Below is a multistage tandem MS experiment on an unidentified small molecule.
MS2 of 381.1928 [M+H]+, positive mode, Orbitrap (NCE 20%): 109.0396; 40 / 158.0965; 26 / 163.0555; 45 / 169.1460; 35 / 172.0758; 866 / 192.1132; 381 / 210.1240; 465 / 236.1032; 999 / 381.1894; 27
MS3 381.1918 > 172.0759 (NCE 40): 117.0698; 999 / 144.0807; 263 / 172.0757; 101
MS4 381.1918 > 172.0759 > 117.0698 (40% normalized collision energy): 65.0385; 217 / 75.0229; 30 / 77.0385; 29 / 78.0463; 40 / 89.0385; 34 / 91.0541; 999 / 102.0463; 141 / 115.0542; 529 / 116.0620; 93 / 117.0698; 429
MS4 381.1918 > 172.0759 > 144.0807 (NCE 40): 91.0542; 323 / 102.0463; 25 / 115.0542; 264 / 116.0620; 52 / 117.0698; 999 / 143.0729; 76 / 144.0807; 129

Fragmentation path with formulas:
C21H25N4O3+ -(C10H15N3O2)-> C11H10NO+ -(C2HNO)-> C9H9+
C21H25N4O3+ -(C10H15N3O2)-> C11H10NO+ -(CO)-> C10H10N+
FORMULA: C21H24N4O3
SMILES: Cc1cc(C)c2cc(C(=O)N3CCC(n4ncc(C(=O)O)c4C)CC3)[nH]c2c1
